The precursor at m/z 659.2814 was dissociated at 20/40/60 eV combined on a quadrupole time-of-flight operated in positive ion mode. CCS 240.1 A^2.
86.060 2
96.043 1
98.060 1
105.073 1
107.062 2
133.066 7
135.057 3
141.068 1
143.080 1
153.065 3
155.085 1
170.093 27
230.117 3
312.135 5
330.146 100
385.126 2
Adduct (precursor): [2M+H]+. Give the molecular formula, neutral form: C17H19N3O4. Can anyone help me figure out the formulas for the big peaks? 330.146 C17H20N3O4+; 312.135 C17H18N3O3+; 170.093 C7H12N3O2+; 133.066 C9H9O+. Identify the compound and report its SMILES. O=C(Cc1ccc2c(c1)COC2)NC1COCC1Oc1cn[nH]c1.
